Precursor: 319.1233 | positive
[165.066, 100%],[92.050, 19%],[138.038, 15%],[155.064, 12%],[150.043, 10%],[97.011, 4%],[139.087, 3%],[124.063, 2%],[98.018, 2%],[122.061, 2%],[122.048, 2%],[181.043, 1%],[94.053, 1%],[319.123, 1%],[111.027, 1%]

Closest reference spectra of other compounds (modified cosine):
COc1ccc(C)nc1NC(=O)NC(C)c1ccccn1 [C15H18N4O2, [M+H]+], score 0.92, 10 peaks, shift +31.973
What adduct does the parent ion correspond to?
[M+H]+
Composition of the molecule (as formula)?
C15H18N4O2S
Major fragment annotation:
165.066 C8H9N2O2+, 155.064 C7H11N2S+, 150.043 C7H6N2O2+, 139.087 C7H11N2O+, 138.038 C7H8NS+, 92.050 C6H6N+
DBE:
9
Enter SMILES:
COc1ccc(C)nc1NC(=O)NCc1nc(C2CC2)cs1
MS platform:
Bruker timsTOF Pro 2
Which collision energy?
stepped 20/40/60 eV
